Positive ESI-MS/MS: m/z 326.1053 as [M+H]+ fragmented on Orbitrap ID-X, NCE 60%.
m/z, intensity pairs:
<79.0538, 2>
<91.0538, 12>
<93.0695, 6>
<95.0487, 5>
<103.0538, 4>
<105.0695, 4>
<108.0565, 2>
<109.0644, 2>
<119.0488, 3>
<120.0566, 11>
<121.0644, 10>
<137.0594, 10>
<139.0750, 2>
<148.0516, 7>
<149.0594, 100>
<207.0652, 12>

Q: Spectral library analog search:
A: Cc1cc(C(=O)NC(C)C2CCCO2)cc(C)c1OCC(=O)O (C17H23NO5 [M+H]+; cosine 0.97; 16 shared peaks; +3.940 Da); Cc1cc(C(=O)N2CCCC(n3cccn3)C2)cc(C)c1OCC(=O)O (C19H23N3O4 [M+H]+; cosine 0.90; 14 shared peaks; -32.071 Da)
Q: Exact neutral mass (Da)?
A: 325.0984
Q: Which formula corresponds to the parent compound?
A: C15H19NO5S
Q: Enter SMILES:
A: Cc1cc(C(=O)N2CC[S+]([O-])CC2)cc(C)c1OCC(=O)O
